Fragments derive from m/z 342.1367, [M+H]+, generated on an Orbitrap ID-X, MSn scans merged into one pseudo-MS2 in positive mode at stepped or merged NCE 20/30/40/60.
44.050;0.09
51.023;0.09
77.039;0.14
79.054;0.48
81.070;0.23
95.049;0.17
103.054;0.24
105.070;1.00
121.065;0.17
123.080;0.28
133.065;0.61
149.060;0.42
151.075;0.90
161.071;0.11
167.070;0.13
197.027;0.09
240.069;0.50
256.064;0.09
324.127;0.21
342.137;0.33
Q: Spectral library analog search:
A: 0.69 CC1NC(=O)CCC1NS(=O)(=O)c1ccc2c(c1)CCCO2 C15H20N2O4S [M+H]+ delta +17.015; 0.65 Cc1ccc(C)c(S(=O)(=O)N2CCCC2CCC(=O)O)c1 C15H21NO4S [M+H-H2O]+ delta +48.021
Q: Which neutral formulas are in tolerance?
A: C16H23NO5S (-0.8 ppm), C12H19F4N5S (-0.9 ppm), C11H24ClN5O3S (+1.7 ppm), C9H20F5N5OS (-4.2 ppm); 26 CHNOPSFCl formulas within 5 ppm
Q: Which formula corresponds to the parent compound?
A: C16H23NO5S
Q: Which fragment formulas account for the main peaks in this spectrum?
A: 240.069 C11H14NO3S+; 151.075 C9H11O2+; 133.065 C9H9O+; 105.070 C8H9+; 79.054 C6H7+
Q: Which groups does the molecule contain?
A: carboxylic acid; sulfonamide; benzene ring
Q: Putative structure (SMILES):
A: S(=O)(=O)(c1cc(C(=O)O)cc(C)c1C)N(C)CC1CCCOC1
